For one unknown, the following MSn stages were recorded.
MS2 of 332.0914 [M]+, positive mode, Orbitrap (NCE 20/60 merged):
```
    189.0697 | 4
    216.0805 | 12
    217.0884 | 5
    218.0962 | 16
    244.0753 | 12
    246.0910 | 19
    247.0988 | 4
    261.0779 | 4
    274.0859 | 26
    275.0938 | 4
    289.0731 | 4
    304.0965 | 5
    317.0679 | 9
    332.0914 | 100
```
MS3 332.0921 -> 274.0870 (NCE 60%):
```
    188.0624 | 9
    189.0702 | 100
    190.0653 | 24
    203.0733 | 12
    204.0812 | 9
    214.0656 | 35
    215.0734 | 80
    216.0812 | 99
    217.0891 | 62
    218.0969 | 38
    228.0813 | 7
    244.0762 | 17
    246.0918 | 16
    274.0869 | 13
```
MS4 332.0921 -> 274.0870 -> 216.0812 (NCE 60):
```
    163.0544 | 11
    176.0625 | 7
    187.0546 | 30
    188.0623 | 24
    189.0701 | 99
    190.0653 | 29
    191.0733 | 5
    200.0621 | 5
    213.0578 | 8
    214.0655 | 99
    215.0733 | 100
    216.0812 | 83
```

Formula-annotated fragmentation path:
C20H14NO4+ -(C2H2O2)-> C18H12NO2+ -(C2H2O2)-> C16H10N+
Formula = C20H14NO4+
Class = Benzophenanthridine alkaloids / Quaternary benzophenanthridine alkaloids
Smiles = C[n+]1cc2c3c(ccc2c2ccc4cc5c(cc4c21)OCO5)OCO3
Name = Sanguinarine
Main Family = Papaveraceae
